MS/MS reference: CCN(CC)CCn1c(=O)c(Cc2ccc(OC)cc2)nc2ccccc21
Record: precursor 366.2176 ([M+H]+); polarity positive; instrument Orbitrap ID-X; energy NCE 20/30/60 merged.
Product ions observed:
44.0495=0.02 (C2H6N+)
72.0806=0.05 (C4H10N+)
100.1118=0.17 (C6H14N+)
118.0650=0.04
121.0647=0.44 (C8H9O+)
135.0804=0.02
157.0759=0.10 (C10H9N2+)
172.0632=0.04 (C10H8N2O+)
185.0708=0.02 (C11H9N2O+)
194.0838=0.03
222.0787=0.05 (C14H10N2O+)
249.1020=0.04 (C16H13N2O+)
250.1098=0.03 (C16H14N2O+)
278.1049=0.08 (C17H14N2O2+)
293.1282=1.00 (C18H17N2O2+)
366.2173=0.15 (C22H28N3O2+)
